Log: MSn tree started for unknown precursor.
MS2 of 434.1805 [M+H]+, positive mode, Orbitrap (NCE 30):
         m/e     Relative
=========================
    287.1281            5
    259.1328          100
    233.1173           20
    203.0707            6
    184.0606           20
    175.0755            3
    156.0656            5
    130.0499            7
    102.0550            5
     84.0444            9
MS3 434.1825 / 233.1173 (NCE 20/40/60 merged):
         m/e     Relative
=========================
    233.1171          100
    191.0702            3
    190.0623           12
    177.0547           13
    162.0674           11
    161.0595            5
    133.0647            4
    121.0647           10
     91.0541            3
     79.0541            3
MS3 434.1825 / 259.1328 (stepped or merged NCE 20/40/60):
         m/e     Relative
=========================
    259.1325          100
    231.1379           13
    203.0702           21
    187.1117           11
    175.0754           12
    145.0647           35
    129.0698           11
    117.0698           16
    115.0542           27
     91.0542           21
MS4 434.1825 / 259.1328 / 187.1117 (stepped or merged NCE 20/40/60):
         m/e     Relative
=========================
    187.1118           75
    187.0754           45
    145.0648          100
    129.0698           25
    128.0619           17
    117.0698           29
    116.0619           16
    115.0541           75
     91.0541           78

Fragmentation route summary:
C22H28NO8+, minus C8H11NO5 gives C14H17O3+
C22H28NO8+, minus C6H9NO5 gives C16H19O3+, minus C3H4O2 gives C13H15O+
1. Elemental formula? C22H27NO8
2. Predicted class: Organic acids and derivatives / Carboxylic acids and derivatives
3. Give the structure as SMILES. CCCCc1cc(=O)oc2c(C)c(OC(C)C(=O)NC(CCC(=O)O)C(=O)O)ccc12
4. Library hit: EiM07-16994
